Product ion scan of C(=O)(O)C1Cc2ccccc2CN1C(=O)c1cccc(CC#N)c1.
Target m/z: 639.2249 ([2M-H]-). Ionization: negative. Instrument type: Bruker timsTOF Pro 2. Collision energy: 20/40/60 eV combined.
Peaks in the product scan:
[319.1092,100]|[275.1199,23]|[116.0502,2]|[158.0610,2]
CCS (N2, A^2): 246.5
